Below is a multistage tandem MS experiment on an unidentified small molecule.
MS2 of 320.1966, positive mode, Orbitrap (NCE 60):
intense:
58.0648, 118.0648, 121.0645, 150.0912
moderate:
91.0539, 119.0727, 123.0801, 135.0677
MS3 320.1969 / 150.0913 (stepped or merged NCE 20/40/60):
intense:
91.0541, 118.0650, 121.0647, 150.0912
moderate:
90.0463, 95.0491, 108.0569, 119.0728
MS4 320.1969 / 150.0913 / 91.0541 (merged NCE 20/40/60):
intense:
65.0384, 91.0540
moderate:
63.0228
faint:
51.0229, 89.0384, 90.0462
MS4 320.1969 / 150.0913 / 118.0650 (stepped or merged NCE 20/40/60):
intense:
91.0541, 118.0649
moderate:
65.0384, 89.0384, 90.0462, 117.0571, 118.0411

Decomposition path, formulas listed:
C17H26N3O3+, minus C8H14N2O2 gives C9H12NO+, minus C2H5NO gives C7H7+
C17H26N3O3+, minus C8H14N2O2 gives C9H12NO+, minus CH4O gives C8H8N+
Adduct: [M+H]+
Formula: C17H25N3O3
Smiles: COc1ccccc1C(CNC(=O)NC1CC1)N1CCOCC1
